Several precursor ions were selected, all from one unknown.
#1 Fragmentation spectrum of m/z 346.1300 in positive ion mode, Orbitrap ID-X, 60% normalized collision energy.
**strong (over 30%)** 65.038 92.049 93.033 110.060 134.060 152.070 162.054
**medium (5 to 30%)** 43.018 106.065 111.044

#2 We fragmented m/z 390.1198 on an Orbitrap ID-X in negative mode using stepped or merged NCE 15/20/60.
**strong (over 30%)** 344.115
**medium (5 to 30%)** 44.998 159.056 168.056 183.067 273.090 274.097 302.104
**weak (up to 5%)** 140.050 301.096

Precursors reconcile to 345.1227 from 346.1300 as [M+H]+, 345.1216 from 390.1198 as [M+HCOO]-.
Q: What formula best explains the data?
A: C19H15N5O2
Q: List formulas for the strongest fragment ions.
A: from the [M+H]+ precursor, 134.060 C8H8NO+, 106.065 C7H8N+, 92.049 C6H6N+, 43.018 C2H3O+
Q: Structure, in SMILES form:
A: CC(=O)Nc1cccc(-c2nc(-c3cccc(-c4ccn[nH]4)c3)no2)c1
Q: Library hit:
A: N-(3-{3-[3-(1H-PYRAZOL-5-YL)PHENYL]-1,2,4-OXADIAZOL-5-YL}PHENYL)ACETAMIDE
